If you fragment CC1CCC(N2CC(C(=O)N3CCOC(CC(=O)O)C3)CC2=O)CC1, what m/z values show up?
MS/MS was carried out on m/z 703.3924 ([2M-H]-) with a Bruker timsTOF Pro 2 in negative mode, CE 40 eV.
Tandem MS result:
strong (>30%): 351.1924 [C18H27N2O5-]
medium (5-30%): 224.1293 [C12H18NO3-]
Collision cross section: 273.6
